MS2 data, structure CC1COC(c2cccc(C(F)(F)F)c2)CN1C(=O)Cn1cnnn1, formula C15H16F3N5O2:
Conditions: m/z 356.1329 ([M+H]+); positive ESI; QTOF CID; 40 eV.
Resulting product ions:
mz,intensity,formula
100.076,464,C5H10NO+
153.051,411,C9H7F2+
159.042,709,C8H6F3+
168.063,354,
173.057,891,C9H8F3+
188.068,631,C9H9F3N+
200.068,475,C10H9F3N+
213.064,792,
214.084,625,C11H11F3N+
216.100,999,C11H13F3N+
228.099,464,C12H13F3N+
244.095,549,C12H13F3NO+
CCS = 172.9
